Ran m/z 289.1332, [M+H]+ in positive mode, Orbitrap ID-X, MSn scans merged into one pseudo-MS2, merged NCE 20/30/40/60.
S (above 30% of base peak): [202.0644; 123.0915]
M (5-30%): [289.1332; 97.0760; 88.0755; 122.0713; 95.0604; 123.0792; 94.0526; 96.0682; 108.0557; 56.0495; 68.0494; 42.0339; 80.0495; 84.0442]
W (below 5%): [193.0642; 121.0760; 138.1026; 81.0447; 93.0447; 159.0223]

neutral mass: 288.1256
formula: C11H20N4O3S
fragments: 202.0644 C7H12N3O2S+, 123.0915 C7H11N2+, 122.0713 C6H8N3+, 97.0760 C5H9N2+, 88.0755 C4H10NO+
smiles: Cc1nn(C)cc1C(C)NS(=O)(=O)N1CCOCC1
